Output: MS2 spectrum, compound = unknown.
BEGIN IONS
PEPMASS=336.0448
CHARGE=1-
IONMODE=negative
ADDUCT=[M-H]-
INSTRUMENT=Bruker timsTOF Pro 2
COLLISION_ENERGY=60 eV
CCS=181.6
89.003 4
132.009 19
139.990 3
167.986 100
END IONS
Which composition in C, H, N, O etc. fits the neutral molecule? C16H13ClFNO4. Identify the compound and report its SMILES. COC(=O)COc1ccc(NC(=O)c2ccccc2F)cc1Cl. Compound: methyl 2-[2-chloro-4-(2-fluorobenzamido)phenoxy]acetate.
